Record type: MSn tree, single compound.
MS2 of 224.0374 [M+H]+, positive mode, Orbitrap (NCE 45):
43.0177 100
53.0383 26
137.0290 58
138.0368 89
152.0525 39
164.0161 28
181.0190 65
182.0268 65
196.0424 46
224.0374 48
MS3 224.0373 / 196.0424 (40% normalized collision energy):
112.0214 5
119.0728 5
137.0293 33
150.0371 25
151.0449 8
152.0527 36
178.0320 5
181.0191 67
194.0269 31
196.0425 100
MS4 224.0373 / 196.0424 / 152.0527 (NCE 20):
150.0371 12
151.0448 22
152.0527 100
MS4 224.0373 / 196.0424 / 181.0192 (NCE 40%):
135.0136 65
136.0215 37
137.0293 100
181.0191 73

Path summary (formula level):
C10H10NO3S+, minus CO gives C9H10NO2S+, minus CO2 gives C8H10NS+
C10H10NO3S+, minus CO gives C9H10NO2S+, minus CH3 gives C8H7NO2S+
Molecular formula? C10H9NO3S. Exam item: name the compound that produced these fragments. 4-methyl-2-(5-methylfuran-2-yl)-1,3-thiazole-5-carboxylic acid. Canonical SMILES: Cc1ccc(-c2nc(C)c(C(=O)O)s2)o1.
